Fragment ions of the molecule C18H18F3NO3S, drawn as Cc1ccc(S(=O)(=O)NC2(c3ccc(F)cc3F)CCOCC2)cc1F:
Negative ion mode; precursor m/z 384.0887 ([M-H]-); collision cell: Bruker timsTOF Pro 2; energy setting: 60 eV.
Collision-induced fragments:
Large [> 30 %]: 93.014, 123.061 | Medium [5–30 %]: 73.007, 109.045, 113.020, 173.007 | Small [≤ 5 %]: 63.962, 225.025
